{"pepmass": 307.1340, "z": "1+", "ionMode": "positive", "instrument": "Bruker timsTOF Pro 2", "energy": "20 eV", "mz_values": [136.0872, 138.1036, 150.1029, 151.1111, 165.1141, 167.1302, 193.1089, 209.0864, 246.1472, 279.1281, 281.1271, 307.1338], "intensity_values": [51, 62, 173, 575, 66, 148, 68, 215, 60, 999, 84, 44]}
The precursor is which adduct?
[M+H]+
Mass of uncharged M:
306.1263
Which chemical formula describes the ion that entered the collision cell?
C13H19N6OS+
Anyone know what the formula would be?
C13H18N6OS
Hydrogen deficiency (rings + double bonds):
8
Which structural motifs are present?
amide
Best-matching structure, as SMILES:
O=C(NCc1nnc2n1CCCCC2)c1snnc1CC
